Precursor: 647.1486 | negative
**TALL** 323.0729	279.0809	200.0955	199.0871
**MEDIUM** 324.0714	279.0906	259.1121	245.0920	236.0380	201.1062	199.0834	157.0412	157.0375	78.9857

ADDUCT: [2M-H]-
FORMULA: C14H16N2O5S
RDBE: 8
SMILES: O=S(C)(=O)N1CCc2c(NC(=O)C3CC3C(=O)O)cccc21
INSTRUMENT: Bruker timsTOF Pro 2
COLLISION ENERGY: 60 eV
CCS: 234.6
